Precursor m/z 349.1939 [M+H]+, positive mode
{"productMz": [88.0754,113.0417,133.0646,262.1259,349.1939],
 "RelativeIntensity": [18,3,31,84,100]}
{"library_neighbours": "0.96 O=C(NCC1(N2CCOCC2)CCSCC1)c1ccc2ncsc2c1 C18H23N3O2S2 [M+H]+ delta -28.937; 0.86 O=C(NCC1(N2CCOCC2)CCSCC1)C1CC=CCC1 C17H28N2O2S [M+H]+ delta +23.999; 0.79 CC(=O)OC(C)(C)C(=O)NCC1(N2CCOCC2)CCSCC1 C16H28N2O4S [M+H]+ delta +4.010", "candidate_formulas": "C19H28N2O2S (-1.5 ppm), C20H29O3P (+3.4 ppm), C12H28N8S2 (-3.5 ppm); 20 CHNOPSFCl formulas within 5 ppm", "formula": "C19H28N2O2S", "rdbe": "7", "groups": "amide, tertiary amine, thioether, benzene ring, morpholine", "name": "2,5-dimethyl-N-{[4-(morpholin-4-yl)thian-4-yl]methyl}benzamide", "smiles": "Cc1ccc(C)c(C(=O)NCC2(N3CCOCC3)CCSCC2)c1", "instrument": "Orbitrap ID-X", "collision_energy": "NCE 20%"}
